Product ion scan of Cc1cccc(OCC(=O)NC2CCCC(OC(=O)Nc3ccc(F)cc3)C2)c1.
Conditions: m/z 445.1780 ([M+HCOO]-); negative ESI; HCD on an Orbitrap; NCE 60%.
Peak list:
Dominant (above 30% of base peak)	107.0496 [C7H7O-] / 204.1385 [C13H18NO-]
Intermediate (5-30%)	75.0081 / 106.0657 [C7H8N-] / 262.1440 [C15H20NO3-]
Minor (below 5%)	44.9977 [CHO2-] / 164.0709 [C9H10NO2-]
